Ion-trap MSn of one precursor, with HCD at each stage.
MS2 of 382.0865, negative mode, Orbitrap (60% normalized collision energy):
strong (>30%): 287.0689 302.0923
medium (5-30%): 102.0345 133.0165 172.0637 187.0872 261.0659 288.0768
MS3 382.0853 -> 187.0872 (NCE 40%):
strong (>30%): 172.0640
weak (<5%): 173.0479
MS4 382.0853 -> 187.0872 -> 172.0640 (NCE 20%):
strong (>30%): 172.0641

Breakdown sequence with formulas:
C19H16N3O4S- -(C8H5NO3S)-> C11H11N2O- -(CH3)-> C10H8N2O-
Anyone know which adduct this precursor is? [M-H]-
Identify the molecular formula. C19H17N3O4S
Proposed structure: COc1cc(C#N)ccc1S(=O)(=O)Nc1ccc2c(c1)cc(C)c(=O)n2C
Structure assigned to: NI-57
